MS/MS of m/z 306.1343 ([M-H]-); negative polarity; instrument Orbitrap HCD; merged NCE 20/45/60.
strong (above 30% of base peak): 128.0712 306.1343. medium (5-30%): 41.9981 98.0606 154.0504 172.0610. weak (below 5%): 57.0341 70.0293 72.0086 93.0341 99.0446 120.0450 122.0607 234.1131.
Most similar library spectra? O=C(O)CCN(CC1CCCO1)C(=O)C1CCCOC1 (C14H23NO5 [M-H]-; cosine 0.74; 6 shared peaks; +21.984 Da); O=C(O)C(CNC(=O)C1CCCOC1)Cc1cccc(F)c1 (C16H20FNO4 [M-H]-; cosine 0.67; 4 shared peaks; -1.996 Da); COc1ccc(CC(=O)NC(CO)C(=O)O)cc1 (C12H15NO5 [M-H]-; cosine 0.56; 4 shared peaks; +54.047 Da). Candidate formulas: C14H23F2NO2S (-0.6 ppm), C16H21NO5 (-1.3 ppm), C11H22ClN5O3 (+1.5 ppm), C9H21N7O3S (-3.5 ppm), C9H18FN7O4 (+3.7 ppm); 11 CHNOPSFCl formulas within 5 ppm. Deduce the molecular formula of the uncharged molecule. C16H21NO5. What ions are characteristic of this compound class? 41.9981 = cyanate. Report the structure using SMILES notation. CCOc1ccccc1CNC(=O)C1CC(C)C(C(=O)O)O1. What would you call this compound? rac-(2R,3R,5R)-5-{[(2-ethoxyphenyl)methyl]carbamoyl}-3-methyloxolane-2-carboxylic acid.
